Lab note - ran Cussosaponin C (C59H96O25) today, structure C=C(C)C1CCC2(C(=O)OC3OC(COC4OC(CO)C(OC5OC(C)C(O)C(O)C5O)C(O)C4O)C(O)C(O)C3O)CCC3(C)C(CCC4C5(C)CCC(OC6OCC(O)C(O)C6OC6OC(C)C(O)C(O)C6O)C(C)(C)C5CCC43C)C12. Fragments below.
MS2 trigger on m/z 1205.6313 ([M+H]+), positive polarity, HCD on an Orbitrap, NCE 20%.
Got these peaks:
85.028 67 C4H5O2+
111.044 49 C6H7O2+
129.054 100 C6H9O3+
147.065 63 C6H11O4+
239.092 46
273.098 54 C12H17O7+
279.107 56 C11H19O8+
293.124 87 C12H21O8+
309.117 45 C12H21O9+
439.356 28
